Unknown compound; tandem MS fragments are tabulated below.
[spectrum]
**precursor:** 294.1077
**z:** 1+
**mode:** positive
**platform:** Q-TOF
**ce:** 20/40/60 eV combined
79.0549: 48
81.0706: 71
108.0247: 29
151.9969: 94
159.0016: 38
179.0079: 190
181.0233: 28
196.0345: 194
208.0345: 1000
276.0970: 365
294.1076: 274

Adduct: [M+H]+
Neutral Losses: H2O (water) to 276.0970
Formula: C14H16FN3OS
Smiles: OC1CCCC1CNc1ncc(F)c(-c2ccsc2)n1
Name: (1S,2R)-2-({[5-fluoro-4-(thiophen-3-yl)pyrimidin-2-yl]amino}methyl)cyclopentan-1-ol
